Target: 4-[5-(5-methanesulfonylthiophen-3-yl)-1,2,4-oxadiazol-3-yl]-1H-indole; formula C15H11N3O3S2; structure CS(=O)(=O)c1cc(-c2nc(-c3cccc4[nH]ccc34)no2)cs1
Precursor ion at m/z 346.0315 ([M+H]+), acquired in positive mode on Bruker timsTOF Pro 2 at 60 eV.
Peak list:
68.9799(40); 69.9879(31); 80.9798(55); 81.9877(578); 82.9959(25); 83.9815(21); 109.9826(1000); 116.0494(80); 125.9760(43); 156.0592(24); 188.9678(641); 190.9660(33); 190.9756(30)
CCS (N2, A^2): 178.8
